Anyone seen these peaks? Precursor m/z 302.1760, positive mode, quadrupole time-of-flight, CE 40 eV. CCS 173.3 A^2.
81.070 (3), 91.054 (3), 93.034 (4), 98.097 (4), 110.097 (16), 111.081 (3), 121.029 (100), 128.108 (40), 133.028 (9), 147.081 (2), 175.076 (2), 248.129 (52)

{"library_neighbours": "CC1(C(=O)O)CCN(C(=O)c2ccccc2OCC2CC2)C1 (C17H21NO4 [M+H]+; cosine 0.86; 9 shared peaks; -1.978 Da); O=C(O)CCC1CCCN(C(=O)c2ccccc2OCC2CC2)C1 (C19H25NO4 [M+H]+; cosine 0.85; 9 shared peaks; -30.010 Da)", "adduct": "[M+H]+", "neutral_mass": "301.1678", "formula": "C18H23NO3", "precursor_ion": "C18H24NO3+", "smiles": "O=C(c1ccccc1OCC1CC1)N1CCC2(CCOC2)C1"}
